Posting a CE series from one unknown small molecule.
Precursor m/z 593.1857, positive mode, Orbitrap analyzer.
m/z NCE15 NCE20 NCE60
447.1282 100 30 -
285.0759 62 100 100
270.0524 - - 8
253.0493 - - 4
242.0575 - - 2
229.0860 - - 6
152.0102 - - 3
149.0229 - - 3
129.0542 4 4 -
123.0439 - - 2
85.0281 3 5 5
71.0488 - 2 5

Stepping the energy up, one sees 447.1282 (C22H23O10+) lose its lead to 285.0759 (C16H13O5+).
{"adduct": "[M+H]+", "fragments": "447.1282 C22H23O10+; 285.0759 C16H13O5+", "formula": "C28H32O14", "smiles": "COc1ccc(-c2coc3cc(OC4OC(COC5OC(C)C(O)C(O)C5O)C(O)C(O)C4O)cc(O)c3c2=O)cc1"}
